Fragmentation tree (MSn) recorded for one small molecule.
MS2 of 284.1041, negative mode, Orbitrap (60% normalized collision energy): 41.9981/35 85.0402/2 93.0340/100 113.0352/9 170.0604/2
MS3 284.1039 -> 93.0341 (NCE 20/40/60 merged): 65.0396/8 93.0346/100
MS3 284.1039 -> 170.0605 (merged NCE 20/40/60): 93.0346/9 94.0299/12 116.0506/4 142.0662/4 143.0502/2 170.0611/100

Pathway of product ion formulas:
C15H14N3O3- -(C9H9N3O2)-> C6H5O-
C15H14N3O3- -(C4H6N2O2)-> C11H8NO-
Adduct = [M-H]-
Formula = C15H15N3O3
Smiles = CNC(=O)CNC(=O)c1ccnc(Oc2ccccc2)c1
